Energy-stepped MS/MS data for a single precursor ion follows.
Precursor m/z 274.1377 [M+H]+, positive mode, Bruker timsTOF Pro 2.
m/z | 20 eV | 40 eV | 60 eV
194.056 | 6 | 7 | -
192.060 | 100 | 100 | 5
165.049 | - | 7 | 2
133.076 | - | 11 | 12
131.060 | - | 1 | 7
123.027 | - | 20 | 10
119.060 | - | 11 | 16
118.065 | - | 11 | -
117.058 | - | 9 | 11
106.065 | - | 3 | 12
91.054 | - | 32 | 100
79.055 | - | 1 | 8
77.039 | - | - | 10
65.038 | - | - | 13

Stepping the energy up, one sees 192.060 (C9H10N3S+) lose its lead to 91.054 (C7H7+).
Fragments: 192.060 C9H10N3S+, 91.054 C7H7+, 77.039 C6H5+, 65.038 C5H5+
Formula: C15H19N3S
Smiles: Cc1ccccc1-n1cnnc1SCC1(C)CCC1
